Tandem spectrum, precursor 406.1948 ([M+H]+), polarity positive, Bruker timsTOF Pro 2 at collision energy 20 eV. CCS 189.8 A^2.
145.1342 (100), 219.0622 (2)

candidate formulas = C19H30F2NO4P (-1.3 ppm), C20H30ClF2NO3 (-1.7 ppm), C21H25F2N3O3 (+2.8 ppm); 103 CHNOPSFCl formulas within 10 ppm
formula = C21H25F2N3O3
precursor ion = C21H26F2N3O3+
rdbe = 10
groups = alcohol, tertiary amine, urea, benzene ring, piperazine, aryl fluoride
smiles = CC(O)CN1CCN(C(=O)NCc2ccc(Oc3ccccc3F)c(F)c2)CC1
